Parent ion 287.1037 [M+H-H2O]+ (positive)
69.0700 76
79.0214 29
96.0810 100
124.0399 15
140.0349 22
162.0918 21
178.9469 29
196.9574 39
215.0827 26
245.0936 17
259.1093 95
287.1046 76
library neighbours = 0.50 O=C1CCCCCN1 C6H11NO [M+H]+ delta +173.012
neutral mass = 304.1059
candidate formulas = C9H22Cl2N4O3 (+0.3 ppm), C10H19F3N2O3S (+0.5 ppm), C15H16N2O5 (+3.5 ppm), C13H13FN6O2 (-4.6 ppm); 25 CHNOPSFCl formulas within 5 ppm
formula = C15H16N2O5
fragments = 259.1093 C14H15N2O3+; 215.0827 C12H11N2O2+; 96.0810 C6H10N+
smiles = CCOc1ccc(NC(=O)CCc2ocnc2C(=O)O)cc1
instrument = Orbitrap ID-X
collision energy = 20% (normalized)
